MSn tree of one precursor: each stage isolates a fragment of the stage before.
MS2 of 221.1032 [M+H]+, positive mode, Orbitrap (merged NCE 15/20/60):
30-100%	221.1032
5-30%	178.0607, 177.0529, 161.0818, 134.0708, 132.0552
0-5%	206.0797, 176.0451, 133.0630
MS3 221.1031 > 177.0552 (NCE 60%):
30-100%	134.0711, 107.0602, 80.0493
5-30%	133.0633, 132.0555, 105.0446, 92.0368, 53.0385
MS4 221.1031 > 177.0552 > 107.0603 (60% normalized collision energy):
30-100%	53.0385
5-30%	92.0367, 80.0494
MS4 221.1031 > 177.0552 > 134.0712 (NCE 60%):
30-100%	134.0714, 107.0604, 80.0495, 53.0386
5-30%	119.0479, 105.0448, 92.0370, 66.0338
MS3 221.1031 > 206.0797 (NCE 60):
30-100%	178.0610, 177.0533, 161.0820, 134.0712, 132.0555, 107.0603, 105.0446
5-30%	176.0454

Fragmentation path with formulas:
C10H13N4O2+ -(CH3)-> C9H10N4O2+
1. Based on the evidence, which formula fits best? C10H12N4O2
2. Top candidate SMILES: CN(C)c1ncnc2c1cc(C(=O)O)n2C
